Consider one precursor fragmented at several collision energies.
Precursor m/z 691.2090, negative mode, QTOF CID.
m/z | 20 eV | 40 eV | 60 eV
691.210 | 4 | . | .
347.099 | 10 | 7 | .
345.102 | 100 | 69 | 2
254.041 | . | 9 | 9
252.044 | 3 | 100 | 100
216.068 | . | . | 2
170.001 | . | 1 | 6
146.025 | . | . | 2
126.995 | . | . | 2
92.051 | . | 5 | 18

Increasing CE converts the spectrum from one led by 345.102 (C18H18ClN2O3-) to one led by 252.044 (C12H11ClNO3-).
Q: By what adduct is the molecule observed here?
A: [2M-H]-
Q: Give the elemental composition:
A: C18H19ClN2O3
Q: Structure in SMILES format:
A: O=C(c1cc(O)ccc1Cl)N1CCC(O)(Cc2ccncc2)CC1
